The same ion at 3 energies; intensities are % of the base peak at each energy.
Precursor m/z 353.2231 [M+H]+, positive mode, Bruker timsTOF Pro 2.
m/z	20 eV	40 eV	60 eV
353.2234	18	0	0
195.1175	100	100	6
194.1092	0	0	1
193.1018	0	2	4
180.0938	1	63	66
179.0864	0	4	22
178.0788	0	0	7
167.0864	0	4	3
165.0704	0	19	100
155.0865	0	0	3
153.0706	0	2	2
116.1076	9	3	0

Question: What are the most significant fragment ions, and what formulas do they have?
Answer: 195.1175 C15H15+; 180.0938 C14H12+; 179.0864 C14H11+
Question: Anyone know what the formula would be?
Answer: C22H28N2O2
Question: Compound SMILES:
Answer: Cc1cccc(C(NC(=O)N2CCCC(CO)C2)c2cccc(C)c2)c1
